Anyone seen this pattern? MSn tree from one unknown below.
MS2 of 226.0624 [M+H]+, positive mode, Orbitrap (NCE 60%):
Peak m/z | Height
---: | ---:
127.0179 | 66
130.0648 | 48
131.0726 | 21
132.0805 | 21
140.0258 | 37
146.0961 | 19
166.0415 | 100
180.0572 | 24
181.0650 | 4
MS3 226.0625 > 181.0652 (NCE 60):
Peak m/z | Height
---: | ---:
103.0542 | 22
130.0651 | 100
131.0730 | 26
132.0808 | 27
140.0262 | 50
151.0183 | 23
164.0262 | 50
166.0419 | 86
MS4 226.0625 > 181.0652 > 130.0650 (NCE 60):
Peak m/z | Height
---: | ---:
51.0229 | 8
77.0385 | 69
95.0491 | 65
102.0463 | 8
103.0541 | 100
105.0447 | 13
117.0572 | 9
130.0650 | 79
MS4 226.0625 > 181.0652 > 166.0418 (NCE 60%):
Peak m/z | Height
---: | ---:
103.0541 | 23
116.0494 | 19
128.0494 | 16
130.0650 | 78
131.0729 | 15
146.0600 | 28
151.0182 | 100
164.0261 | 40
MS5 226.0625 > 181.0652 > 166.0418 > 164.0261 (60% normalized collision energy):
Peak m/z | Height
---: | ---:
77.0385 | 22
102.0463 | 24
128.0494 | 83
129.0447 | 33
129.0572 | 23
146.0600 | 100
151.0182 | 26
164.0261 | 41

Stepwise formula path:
C11H13ClNO2+ -(CHO2)-> C10H12ClN+ -(CH4Cl)-> C9H8N+
C11H13ClNO2+ -(CHO2)-> C10H12ClN+ -(CH3)-> C9H9ClN+ -(H2)-> C9H7ClN+
FORMULA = C11H12ClNO2
SMILES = CC1(C)C(C(=O)O)C1c1ccncc1Cl
